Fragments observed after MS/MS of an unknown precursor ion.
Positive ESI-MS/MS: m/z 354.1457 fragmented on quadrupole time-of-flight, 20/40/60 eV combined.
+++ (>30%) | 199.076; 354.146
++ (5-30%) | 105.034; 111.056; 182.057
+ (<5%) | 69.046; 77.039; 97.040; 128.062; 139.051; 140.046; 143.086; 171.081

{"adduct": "[M+H]+", "formula": "C19H19N3O4", "smiles": "Cc1oc(-c2ccccc2)c(C(=O)N2CCN3C(=O)NC(=O)C3C2)c1C"}
